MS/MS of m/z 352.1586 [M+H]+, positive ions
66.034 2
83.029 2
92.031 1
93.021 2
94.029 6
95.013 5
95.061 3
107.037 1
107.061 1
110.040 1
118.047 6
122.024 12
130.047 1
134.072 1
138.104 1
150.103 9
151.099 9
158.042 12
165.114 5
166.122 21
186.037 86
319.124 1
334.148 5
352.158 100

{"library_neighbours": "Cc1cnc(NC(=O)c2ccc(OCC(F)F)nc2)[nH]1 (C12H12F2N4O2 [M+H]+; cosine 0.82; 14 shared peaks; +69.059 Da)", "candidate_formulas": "C11H22F5N5S (-0.8 ppm), C16H19F2N5O2 (+1.8 ppm), C10H21F4N5O4 (-4.7 ppm), C19H18FN5O (+5.1 ppm), C17H28Cl2FNO (-5.3 ppm); 54 CHNOPSFCl formulas within 10 ppm", "formula": "C16H19F2N5O2", "fragments": "334.148 C16H18F2N5O+; 186.037 C8H6F2NO2+; 165.114 C8H13N4+; 158.042 C7H6F2NO+; 150.103 C8H12N3+; 122.024 C6H4NO2+; 95.061 C5H7N2+; 94.029 C5H4NO+", "neutral_losses": "H2O (water) to 334.148", "groups": "amide, pyridine, pyrimidine", "smiles": "n1c(C)cc(CNC(=O)c2ccc(OCC(F)F)nc2)nc1N(C)C", "instrument": "Bruker timsTOF Pro 2", "collision_energy": "stepped 20/40/60 eV", "ccs": "193.2"}
